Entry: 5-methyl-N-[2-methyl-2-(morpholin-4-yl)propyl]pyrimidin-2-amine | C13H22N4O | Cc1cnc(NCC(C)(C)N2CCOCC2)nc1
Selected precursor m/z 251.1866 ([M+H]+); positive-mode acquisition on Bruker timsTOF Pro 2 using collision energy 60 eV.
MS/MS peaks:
above 30% of base peak:
93.0447 [C5H5N2+], 110.0716 [C5H8N3+], 134.0715
5-30%:
83.0600 [C4H7N2+], 95.0607 [C5H7N2+], 122.0714 [C6H8N3+], 132.0681 [C8H8N2+], 148.0865
below 5%:
66.0348 [C4H4N+], 81.0439 [C4H5N2+], 82.0517 [C4H6N2+], 88.0750 [C4H10NO+], 108.0573 [C5H6N3+], 108.0684 [C6H8N2+], 111.0702 [C6H9NO+], 112.0779 [C6H10NO+], 131.0621 [C8H7N2+]
Collision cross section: 155.6
